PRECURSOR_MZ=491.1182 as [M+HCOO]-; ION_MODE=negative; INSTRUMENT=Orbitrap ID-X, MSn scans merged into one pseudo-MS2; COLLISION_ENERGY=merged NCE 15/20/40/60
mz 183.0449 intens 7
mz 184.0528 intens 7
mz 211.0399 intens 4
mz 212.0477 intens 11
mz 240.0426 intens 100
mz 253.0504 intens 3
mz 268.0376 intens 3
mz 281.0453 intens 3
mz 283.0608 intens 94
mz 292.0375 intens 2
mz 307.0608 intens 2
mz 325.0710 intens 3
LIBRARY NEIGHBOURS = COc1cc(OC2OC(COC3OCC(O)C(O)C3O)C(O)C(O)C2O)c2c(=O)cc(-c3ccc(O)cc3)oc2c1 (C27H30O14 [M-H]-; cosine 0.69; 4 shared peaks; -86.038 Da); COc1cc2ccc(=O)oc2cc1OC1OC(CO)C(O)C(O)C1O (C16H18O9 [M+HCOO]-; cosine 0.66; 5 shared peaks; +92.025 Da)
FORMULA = C22H22O10
FRAGMENTS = 325.0710 C18H13O6-; 283.0608 C16H11O5-; 240.0426 C14H8O4-
NP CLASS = Polyketides / Polycyclic aromatic polyketides
GROUPS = ketone, phenol, alcohol, methoxy, glycoside, benzene ring
SMILES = COc1cc(OC2OC(CO)C(O)C(O)C2O)c2c(c1)C(=O)c1cc(C)cc(O)c1C2=O
NAME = Rheochrysin
REPORTED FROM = Fallopia multiflora, Dermocybe canaria, Rheum webbianum, Rheum ribes and 2 more
